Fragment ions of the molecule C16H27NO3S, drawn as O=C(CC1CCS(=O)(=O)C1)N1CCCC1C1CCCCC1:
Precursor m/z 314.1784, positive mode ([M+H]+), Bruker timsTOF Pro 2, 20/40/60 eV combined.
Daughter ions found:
81.0700 : 11
95.0859 : 15
133.0322 : 16
154.1596 : 17
161.0271 : 18
220.1700 : 37
314.1791 : 100
